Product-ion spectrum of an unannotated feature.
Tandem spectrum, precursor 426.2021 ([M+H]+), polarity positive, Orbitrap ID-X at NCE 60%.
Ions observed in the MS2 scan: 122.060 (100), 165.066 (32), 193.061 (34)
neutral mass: 425.1951
fragments: 193.061 C9H9N2O3+; 165.066 C8H9N2O2+; 122.060 C7H8NO+
formula: C23H27N3O5
smiles: C1CCC(n2c(=O)c3c(n(CC(=O)Nc4ccc5c(c4)OCCO5)c2=O)CCC3)CC1
